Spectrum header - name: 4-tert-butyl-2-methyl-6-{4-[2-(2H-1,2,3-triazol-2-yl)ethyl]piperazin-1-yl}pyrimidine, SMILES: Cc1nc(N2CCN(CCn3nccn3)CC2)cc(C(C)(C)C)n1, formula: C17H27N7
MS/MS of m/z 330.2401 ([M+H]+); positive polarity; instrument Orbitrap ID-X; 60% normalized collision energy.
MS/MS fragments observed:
moz:70.0648 | abundance:95; moz:151.1229 | abundance:140; moz:162.1021 | abundance:121; moz:164.1178 | abundance:97; moz:176.1181 | abundance:134
moz:177.1261 | abundance:385; moz:178.1342 | abundance:119; moz:192.1495 | abundance:999; moz:203.1416 | abundance:80; moz:218.1654 | abundance:251
moz:314.2100 | abundance:147; moz:330.2409 | abundance:134
